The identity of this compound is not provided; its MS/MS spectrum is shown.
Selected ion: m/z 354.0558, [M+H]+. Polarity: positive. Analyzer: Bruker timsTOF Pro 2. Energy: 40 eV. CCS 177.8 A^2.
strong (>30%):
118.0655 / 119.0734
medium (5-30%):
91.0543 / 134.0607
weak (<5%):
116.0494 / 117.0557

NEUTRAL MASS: 353.0489
PRECURSOR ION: C16H17ClNO4S+
FORMULA: C16H16ClNO4S
RDBE: 9
GROUPS: methoxy, aniline nitrogen, sulfonamide, benzene ring, aryl chloride
SMILES: COc1cc(S(=O)(=O)N2CCc3ccccc32)c(OC)cc1Cl
